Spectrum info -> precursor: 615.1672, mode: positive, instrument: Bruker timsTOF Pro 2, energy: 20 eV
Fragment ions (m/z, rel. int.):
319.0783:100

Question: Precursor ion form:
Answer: [2M+Na]+
Question: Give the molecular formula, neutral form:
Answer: C13H11F3N4O
